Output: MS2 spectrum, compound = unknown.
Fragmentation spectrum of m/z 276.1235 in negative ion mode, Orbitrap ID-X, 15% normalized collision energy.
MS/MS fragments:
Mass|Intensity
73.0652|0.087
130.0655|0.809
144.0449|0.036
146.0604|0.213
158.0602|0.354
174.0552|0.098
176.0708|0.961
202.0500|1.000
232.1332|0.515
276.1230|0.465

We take [M-H]-, so the intact neutral weighs 276.1235 + 1.0073 = 277.1308 Da.
Q: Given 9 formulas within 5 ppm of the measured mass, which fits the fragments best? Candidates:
C9H20N5O3P +1.4 ppm, 53%
C15H19NO4 -2.3 ppm, 100%
C8H16FN7O3 +3.3 ppm, 87%
C6H18F3N7S +4.1 ppm, 44%
Note: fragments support C15H19NO4 best. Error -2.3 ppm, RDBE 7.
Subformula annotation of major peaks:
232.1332 C14H18NO2-, loss of carbon dioxide (CO2)
202.0500 C11H8NO3-, loss of C4H10O
176.0708 C10H10NO2-, loss of a Boc group, as isobutene + CO2 (C5H8O2)
174.0552 C10H8NO2-, loss of C5H10O2
158.0602 C10H8NO-, loss of C5H10O3
146.0604 C9H8NO-, loss of C6H10O3
144.0449 C9H6NO-, loss of C6H12O3
130.0655 C9H8N-, loss of C6H10O4
73.0652 C4H9O-, loss of C11H9NO3
Match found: C15H19NO4 / N1(C(=O)OC(C)(C)C)c2ccccc2CCC1C(=O)O
The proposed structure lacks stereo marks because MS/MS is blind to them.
